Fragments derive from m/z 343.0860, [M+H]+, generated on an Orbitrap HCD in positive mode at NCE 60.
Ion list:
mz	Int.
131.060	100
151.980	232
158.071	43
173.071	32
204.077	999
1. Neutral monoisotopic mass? 342.0787
2. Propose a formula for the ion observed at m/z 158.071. C9H8N3+
3. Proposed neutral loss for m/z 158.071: C7H7NO3S
4. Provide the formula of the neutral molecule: C16H14N4O3S
5. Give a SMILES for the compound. COC(=O)c1sccc1NC(=O)c1ncn(-c2ccc(C)cc2)n1
